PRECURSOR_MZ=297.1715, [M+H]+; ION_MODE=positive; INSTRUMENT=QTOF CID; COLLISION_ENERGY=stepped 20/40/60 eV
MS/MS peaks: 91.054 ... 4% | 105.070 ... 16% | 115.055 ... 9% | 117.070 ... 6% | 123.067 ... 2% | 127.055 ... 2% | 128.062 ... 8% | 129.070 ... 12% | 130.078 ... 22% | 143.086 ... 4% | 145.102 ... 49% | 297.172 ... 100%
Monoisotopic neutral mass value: 296.1637
Precursor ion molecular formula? C17H21N4O+
Exercise: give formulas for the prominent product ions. 145.102 C11H13+; 130.078 C10H10+; 105.070 C8H9+
Which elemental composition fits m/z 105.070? C8H9+
For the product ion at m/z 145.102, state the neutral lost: C6H8N4O
Which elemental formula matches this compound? C17H20N4O
DBE: 10
Which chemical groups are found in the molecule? amide; benzene ring
SMILES: Cc1cc(C)cc(C2(C(=O)N3CCn4cnnc4C3)CC2)c1
Proposed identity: 7-[1-(3,5-dimethylphenyl)cyclopropanecarbonyl]-5H,6H,7H,8H-[1,2,4]triazolo[4,3-a]pyrazine
